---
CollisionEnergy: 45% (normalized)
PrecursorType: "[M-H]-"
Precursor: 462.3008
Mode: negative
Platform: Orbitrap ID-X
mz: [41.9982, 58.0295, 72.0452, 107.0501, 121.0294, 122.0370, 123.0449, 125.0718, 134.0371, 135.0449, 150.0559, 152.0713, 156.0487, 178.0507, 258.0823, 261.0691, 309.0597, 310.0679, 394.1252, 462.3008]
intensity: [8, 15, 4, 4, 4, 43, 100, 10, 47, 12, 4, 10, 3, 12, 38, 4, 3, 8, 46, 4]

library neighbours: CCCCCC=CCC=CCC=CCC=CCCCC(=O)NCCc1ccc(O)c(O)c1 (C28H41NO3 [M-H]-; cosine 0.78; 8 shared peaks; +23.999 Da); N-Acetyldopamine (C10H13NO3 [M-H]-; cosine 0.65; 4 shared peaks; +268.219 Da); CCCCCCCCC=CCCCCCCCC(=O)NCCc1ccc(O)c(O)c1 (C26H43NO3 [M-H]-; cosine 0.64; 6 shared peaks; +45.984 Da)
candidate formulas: C30H41NO3 (-1.2 ppm), C25H41F4NO2 (+1.6 ppm), C23H38FN7O2 (+2.1 ppm), C23H41N7OS (-2.7 ppm), C18H38F5N7O (+4.9 ppm); 27 CHNOPSFCl formulas within 5 ppm
formula: C30H41NO3
fragments: 178.0507 C9H8NO3-; 152.0713 C8H10NO2-; 135.0449 C8H7O2-; 134.0371 C8H6O2-; 123.0449 C7H7O2-; 122.0370 C7H6O2-; 58.0295 C2H4NO-; 41.9982 CNO-
smiles: CCC=CCC=CCC=CCC=CCC=CCC=CCCC(=O)NCCc1ccc(O)c(O)c1
name: dopamine-C22:6
